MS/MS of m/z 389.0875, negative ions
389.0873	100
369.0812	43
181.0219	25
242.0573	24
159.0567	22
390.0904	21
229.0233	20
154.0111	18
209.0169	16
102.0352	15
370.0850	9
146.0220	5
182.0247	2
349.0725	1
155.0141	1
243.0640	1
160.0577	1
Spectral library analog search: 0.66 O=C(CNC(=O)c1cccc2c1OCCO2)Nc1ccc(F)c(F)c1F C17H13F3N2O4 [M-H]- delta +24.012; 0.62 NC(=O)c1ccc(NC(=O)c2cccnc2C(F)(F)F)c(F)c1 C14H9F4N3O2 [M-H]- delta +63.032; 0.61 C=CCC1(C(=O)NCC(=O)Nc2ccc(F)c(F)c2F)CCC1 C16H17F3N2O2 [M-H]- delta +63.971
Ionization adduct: [M-H]-
Monoisotopic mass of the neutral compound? 390.0940
Chemical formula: C18H13F3N4O3
From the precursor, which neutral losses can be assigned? FH (hydrogen fluoride) to 369.0812
Groups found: amide, benzene ring, aryl fluoride
Annotation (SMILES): Cn1nc(C(=O)NCC(=O)Nc2ccc(F)c(F)c2F)c2ccccc2c1=O
MS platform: Bruker timsTOF Pro 2
Energy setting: 20 eV
CCS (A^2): 188.1
